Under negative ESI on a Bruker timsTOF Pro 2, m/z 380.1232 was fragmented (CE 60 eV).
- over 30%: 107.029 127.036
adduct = [M+HCOO]-
candidate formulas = C12H22N3O6P (+1.1 ppm), C17H16F3N3O (+1.3 ppm), C17H19F2N3S (-5.3 ppm), C10H21F3N3O4P (+8.4 ppm); 58 CHNOPSFCl formulas within 10 ppm
formula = C17H16F3N3O
smiles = O=C(Cc1ccc(F)c(F)c1)NC1CCN(c2ncccc2F)C1
